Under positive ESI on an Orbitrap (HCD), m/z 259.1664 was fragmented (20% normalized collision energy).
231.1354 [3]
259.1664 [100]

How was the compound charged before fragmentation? [M+H]+. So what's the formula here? C13H18N6. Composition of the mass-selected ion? C13H19N6+. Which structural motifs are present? pyrrolidine; pyrazole. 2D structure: CCn1c(-c2ccn[nH]2)nnc1N1CC2CCC2C1.
